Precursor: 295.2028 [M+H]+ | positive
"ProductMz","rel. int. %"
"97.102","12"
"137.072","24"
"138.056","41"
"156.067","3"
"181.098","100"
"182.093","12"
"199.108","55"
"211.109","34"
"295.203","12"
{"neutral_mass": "294.1943", "formula": "C16H26N2O3", "fragments": "199.108 C9H15N2O3+; 181.098 C9H13N2O2+; 138.056 C7H8NO2+", "smiles": "CC(C)c1cc(C(=O)N2CCOC(C(C)(C)C)CC2)no1", "instrument": "Bruker timsTOF Pro 2", "collision_energy": "stepped 20/40/60 eV", "ccs": "174.4"}
